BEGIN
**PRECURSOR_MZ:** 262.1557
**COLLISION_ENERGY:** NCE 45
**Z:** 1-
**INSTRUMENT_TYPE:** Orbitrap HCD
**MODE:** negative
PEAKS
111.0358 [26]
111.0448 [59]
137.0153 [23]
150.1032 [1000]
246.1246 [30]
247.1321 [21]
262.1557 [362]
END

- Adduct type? [M-H]-
- neutral_monoisotopic_mass: 263.1634
- What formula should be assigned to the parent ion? C14H20N3O2-
- Which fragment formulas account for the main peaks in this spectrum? 246.1246 C13H16N3O2-; 150.1032 C8H12N3-; 111.0448 C6H7O2-
- The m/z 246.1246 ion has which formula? C13H16N3O2-
- Fragment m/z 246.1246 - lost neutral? CH4
- Give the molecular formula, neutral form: C14H21N3O2
- Ring/double-bond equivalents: 6
- Detected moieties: amide; pyrimidine
- Translate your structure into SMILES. CC(C)(C)c1ncc(NC(=O)C2CCOCC2)cn1
